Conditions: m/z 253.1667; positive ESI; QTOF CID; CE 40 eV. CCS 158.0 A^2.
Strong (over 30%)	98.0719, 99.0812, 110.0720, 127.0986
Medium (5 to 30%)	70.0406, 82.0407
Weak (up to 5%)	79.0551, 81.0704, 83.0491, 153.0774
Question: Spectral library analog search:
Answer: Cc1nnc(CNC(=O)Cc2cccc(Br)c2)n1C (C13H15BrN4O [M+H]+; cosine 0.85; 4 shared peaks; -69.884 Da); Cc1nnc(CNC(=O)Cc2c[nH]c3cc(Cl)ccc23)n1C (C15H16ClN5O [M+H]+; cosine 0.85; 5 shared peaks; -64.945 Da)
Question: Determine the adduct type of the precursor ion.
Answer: [M+H]+
Question: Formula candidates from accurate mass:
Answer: C9H21FN4O3 (-1.4 ppm), C12H20N4O2 (+3.2 ppm), C10H25N2O3P (-3.4 ppm), C7H21ClN8 (+6.6 ppm), C11H24O6 (+8.5 ppm); 6 CHNOPSFCl formulas within 10 ppm
Question: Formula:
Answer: C12H20N4O2
Question: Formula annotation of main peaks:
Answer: 127.0986 C5H11N4+, 110.0720 C5H8N3+, 98.0719 C4H8N3+
Question: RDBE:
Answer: 5
Question: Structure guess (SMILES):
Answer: CCn1ncnc1CNC(=O)C1CCCOC1C
